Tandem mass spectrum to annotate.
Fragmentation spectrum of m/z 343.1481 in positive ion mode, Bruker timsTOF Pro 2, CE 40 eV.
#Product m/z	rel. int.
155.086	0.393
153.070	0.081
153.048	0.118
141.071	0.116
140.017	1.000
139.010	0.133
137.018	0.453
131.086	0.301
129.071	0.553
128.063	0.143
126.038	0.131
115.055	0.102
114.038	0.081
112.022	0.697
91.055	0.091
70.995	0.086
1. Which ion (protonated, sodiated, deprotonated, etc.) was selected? [M+H]+
2. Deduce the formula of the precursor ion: C19H23N2O2S+
3. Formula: C19H22N2O2S
4. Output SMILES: COCc1nc(C)c(C(=O)NCC2C3CCc4ccccc4C32)s1
